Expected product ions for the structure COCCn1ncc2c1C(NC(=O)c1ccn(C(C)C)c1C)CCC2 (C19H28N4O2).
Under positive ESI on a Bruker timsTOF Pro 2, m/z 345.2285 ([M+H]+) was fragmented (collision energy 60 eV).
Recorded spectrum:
108.0452 [100] "C6H6NO+"
121.0771 [83] "C7H9N2+"
147.0926 [77] "C9H11N2+"
149.1081 [65] "C9H13N2+"
107.0624 [65] "C6H7N2+"
94.0659 [40]
120.0815 [32] "C8H10N+"
82.0657 [29] "C5H8N+"
77.0391 [28]
179.1187 [27] "C10H15N2O+"
80.0505 [24] "C5H6N+"
106.0660 [22] "C7H8N+"
135.0926 [20] "C8H11N2+"
132.0691 [19] "C8H8N2+"
79.0550 [15]
CCS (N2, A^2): 189.9
